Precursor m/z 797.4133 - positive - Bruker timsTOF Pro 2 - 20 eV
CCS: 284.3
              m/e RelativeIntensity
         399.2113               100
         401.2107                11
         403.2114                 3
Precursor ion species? [2M+H]+. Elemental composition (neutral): C23H30N2O2S.
